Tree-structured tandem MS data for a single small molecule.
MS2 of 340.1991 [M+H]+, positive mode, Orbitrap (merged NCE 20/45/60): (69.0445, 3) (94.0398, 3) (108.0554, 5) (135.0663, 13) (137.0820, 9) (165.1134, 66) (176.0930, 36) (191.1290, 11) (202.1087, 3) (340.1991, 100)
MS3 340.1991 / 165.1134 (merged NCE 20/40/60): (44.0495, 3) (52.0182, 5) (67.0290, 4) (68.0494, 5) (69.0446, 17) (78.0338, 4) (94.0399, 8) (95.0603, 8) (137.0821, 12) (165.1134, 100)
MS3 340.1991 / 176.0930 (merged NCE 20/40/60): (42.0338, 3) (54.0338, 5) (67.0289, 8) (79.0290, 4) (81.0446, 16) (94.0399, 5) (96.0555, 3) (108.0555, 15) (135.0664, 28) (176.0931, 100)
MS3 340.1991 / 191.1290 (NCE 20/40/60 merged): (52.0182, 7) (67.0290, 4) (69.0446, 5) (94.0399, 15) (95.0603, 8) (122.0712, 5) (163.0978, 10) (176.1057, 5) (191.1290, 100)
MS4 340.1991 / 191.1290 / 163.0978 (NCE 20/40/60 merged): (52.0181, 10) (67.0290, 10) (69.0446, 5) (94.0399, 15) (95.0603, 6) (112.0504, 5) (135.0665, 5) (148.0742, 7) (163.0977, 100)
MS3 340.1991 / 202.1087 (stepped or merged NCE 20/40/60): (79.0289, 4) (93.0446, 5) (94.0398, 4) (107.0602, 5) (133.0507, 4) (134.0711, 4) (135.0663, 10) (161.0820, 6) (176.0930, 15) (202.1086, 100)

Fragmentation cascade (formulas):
C16H22N9+, minus C8H9N5 gives C8H13N4+
C16H22N9+, minus C8H12N4 gives C8H10N5+
C16H22N9+, minus C6H7N5 gives C10H15N4+, minus C2H4 gives C8H11N4+
C16H22N9+, minus C6H10N4 gives C10H12N5+
Formula	C16H21N9
Name	N-ethyl-2-(4-{3-methyl-[1,2,4]triazolo[4,3-a]pyrazin-8-yl}piperazin-1-yl)pyrimidin-4-amine
Smiles	CCNc1ccnc(N2CCN(c3nccn4c(C)nnc34)CC2)n1
